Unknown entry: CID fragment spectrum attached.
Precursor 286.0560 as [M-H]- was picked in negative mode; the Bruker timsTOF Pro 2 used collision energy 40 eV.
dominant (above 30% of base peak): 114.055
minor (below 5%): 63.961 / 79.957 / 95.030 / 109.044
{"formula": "C12H14FNO4S", "smiles": "O=C(O)C1CCCN1S(=O)(=O)Cc1ccc(F)cc1"}
